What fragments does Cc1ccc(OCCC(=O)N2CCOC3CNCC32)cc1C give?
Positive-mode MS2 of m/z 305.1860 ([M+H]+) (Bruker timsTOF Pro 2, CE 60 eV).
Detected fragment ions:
135.081;9 (C9H11O+) | 129.103;11 (C6H13N2O+) | 123.081;6 (C8H11O+) | 121.076;3 (C7H9N2+) | 117.071;2 (C9H9+) | 115.055;3 (C9H7+) | 112.076;10 (C6H10NO+) | 107.086;9 (C8H11+) | 105.071;100 (C8H9+) | 103.055;17 (C8H7+) |
100.077;6 (C5H10NO+) | 98.060;4 (C5H8NO+) | 95.062;2 (C5H7N2+) | 94.065;10 (C6H8N+) | 91.055;10 (C7H7+) | 86.061;2 (C4H8NO+) | 79.055;26 (C6H7+) | 77.039;30 (C6H5+) | 68.050;2 (C4H6N+)
Collision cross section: 172.7
